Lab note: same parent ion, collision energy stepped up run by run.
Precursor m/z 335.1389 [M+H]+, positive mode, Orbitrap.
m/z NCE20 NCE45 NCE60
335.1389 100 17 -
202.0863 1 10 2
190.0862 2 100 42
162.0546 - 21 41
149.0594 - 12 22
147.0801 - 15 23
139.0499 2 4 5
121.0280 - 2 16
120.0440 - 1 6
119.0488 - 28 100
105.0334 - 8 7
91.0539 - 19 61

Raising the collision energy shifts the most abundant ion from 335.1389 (C20H19N2O3+) to 119.0488 (C8H7O+).
- Annotate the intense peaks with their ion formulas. 119.0488 C8H7O+; 91.0539 C7H7+
- Formula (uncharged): C20H18N2O3
- Tentative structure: CCOc1ccc(-c2cc(=O)n(CC(=O)c3ccccc3)cn2)cc1
